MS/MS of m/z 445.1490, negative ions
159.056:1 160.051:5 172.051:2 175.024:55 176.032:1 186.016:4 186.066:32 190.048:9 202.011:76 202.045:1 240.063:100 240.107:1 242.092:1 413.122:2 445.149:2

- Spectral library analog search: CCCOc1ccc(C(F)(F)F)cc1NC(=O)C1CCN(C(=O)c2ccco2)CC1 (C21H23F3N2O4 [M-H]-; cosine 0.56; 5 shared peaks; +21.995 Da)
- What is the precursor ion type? [M-H]-
- Candidate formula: C22H21F3N4O3
- What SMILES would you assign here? COc1ccc(C(F)(F)F)cc1NC(=O)C1CCCN(c2ccc(-c3ccco3)nn2)C1
- Which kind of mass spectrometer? Orbitrap ID-X
- Energy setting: NCE 45
